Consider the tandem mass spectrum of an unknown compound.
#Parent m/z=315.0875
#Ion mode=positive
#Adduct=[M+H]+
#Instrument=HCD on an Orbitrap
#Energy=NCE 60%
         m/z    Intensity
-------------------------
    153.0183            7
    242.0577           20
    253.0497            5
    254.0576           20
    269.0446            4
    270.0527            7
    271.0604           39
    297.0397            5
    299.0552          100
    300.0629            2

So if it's [M+H]+, the molecule itself is 315.0875 - 1.0073 = 314.0802 Da.
Mass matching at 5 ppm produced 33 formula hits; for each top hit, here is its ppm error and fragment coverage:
C10H14N6O4S +1.6 ppm, 85%
C8H16FN4O6P +3.4 ppm, 96%
C17H14O6 +3.8 ppm, 98%
C15H16F2O3S +4.5 ppm, 100%
Parsimony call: C17H14O6 (+3.8 ppm, RDBE 11) beats C15H16F2O3S, which covers the fragments equally but needs more heteroatom kinds.
MS2 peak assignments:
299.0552 C16H11O6+, loss of CH4
271.0604 C15H11O5+, loss of C2H4O
254.0576 C15H10O4+, loss of C2H5O2
242.0577 C14H10O4+, loss of C3H5O2
153.0183 C7H5O4+, loss of C10H10O2; flavonoid A-ring RDA ion (1,3A+)
Fragmentation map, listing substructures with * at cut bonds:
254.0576 *c1ccc(-c2cc(=O)c3c(O)cc(O)cc3o2)cc1*
Record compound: 4'-METHYLCHRYSOERIOL [C17H14O6] COc1ccc(-c2cc(=O)c3c(O)cc(O)cc3o2)cc1OC
Biosynthetic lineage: Shikimates and Phenylpropanoids; Flavonoids; Flavones
Reported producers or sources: Artemisia ludoviciana, Artemisia frigida
